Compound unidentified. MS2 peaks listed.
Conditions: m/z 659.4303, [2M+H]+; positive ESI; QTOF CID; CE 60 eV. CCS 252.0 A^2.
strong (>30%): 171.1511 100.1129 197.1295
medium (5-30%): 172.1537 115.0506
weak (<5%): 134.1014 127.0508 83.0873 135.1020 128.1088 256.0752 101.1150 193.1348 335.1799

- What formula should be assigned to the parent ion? C38H55N6O4+
- What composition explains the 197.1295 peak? C10H17N2O2+
- Which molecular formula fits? C19H27N3O2
- Rings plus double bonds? 8
- Candidate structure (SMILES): CC(NC(=O)NC1Cc2ccccc2C1)C(=O)N1CCCCC1C
